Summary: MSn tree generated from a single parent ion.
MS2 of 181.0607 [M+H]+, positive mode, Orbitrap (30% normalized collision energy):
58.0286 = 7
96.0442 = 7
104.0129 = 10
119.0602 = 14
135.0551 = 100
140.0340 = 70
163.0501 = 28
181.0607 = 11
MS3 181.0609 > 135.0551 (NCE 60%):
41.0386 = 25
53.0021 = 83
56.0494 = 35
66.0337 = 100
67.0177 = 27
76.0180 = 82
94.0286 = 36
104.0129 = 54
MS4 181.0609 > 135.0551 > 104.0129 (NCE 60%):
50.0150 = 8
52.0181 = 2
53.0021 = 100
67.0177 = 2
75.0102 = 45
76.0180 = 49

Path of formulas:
C8H9N2O3+ -(CH2O2)-> C7H7N2O+ -(CH5N)-> C6H2NO+
Question: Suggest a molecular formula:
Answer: C8H8N2O3
Question: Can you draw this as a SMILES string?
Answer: CNC(=O)c1cccc(C(=O)O)n1
